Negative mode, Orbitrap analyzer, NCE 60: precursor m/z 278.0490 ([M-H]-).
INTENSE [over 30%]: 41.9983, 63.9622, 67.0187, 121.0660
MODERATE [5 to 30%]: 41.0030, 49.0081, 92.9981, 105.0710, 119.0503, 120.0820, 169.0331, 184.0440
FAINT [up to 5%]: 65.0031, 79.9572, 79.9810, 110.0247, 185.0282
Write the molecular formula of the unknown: C13H13NO4S. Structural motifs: amide; sulfonamide; benzene ring; furan. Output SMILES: Cc1ccc(S(=O)(=O)NC(=O)c2ccco2)cc1C.
